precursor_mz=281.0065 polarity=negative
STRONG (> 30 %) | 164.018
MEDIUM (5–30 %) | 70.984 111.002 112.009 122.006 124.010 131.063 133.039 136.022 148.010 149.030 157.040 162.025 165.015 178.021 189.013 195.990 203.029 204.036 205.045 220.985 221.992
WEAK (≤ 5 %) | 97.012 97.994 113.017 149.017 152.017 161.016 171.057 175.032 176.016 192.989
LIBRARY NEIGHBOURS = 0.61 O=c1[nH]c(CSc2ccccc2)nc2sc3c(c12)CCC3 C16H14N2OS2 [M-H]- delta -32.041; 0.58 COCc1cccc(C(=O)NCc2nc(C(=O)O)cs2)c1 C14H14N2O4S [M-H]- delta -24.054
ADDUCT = [M-H]-
NEUTRAL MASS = 282.0133
FORMULA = C11H10N2O3S2
FRAGMENTS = 221.992 C9H6N2OS2-, 220.985 C9H5N2OS2-, 124.010 C5H4N2S-, 122.006 C6H4NS-, 111.002 C4H3N2S-
SMILES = Cc1cscc1C(=O)NCc1nc(C(=O)O)cs1
INSTRUMENT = Bruker timsTOF Pro 2
COLLISION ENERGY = 40 eV
CCS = 167.4
